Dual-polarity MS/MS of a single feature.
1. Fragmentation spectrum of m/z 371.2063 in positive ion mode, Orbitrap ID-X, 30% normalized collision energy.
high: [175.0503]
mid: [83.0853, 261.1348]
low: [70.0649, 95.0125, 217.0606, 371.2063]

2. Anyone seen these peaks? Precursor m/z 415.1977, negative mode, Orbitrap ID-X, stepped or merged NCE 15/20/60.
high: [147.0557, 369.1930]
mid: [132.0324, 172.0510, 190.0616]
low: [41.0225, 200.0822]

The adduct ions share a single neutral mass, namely 370.1990 from 371.2063 as [M+H]+, 370.1995 from 415.1977 as [M+HCOO]-.
{"formula": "C20H26N4O3", "fragments": "from the [M+HCOO]- precursor, 369.1930 C20H25N4O3-; 190.0616 C9H8N3O2-; 172.0510 C9H6N3O-; 147.0557 C8H7N2O-; 132.0324 C7H4N2O-", "smiles": "Cn1c(=O)[nH]c2ccc(C(=O)NC3CCN(C(=O)C4CCCCC4)C3)cc21"}
